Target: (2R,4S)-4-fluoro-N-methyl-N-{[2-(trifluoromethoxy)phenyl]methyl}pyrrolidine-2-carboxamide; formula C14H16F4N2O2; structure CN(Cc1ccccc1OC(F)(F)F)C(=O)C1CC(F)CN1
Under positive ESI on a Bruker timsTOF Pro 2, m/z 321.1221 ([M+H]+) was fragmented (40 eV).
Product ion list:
strong (>30%): 88.057 [C4H7FN+] 109.046 175.037
medium (5-30%): 68.051 [C4H6N+] 206.080
CCS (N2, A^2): 163.4
